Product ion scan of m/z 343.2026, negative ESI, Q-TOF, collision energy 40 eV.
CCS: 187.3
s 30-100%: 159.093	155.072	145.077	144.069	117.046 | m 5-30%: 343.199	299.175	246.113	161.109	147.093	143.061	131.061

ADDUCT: [M-H]-
NEUTRAL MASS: 344.2100
FRAGMENTS: 299.175 C18H23N2O2-, 161.109 C10H13N2-, 159.093 C10H11N2-, 147.093 C9H11N2-, 145.077 C9H9N2-, 143.061 C9H7N2-, 131.061 C8H7N2-, 117.046 C7H5N2-
FORMULA: C20H28N2O3
SMILES: CC1CN(c2ccccc2NC(=O)C2CC23CCOCC3)CC(C)O1
